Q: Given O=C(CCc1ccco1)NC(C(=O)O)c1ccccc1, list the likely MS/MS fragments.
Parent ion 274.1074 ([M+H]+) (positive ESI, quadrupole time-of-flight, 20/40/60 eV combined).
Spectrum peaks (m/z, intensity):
m/z,RA
228.1026,0.06
152.0709,0.65
135.0444,1.00
107.0497,0.37
106.0656,0.92
81.0340,0.99
79.0548,0.59
77.0390,0.23
Collision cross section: 162.4
